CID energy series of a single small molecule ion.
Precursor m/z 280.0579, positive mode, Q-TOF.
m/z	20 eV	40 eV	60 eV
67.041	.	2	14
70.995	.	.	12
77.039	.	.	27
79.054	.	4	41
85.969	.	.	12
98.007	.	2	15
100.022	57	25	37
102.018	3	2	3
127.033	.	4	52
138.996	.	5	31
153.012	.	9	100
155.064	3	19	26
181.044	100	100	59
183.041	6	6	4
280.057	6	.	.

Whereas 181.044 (C8H9N2OS+) is the most intense fragment under gentle conditions, 153.012 (C6H5N2OS+) prevails under harsh ones.
{"adduct": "[M+H]+", "formula": "C12H13N3OS2", "smiles": "O=C(Nc1ccsc1)Nc1nc2c(s1)CCCC2"}
